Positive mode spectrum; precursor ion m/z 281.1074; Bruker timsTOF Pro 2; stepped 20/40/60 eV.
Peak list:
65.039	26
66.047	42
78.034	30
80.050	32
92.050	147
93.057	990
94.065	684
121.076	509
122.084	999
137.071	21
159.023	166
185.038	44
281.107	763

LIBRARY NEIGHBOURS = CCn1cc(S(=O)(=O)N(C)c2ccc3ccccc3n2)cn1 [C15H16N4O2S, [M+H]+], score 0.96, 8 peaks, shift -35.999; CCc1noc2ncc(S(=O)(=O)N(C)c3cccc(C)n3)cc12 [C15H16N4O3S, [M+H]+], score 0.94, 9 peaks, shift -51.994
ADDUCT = [M+H]+
NEUTRAL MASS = 280.0994
FORMULA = C12H16N4O2S
GROUPS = sulfonamide; pyridine; pyrazole
SMILES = S(=O)(=O)(c1cnn(CC)c1)N(C)c1cccc(C)n1
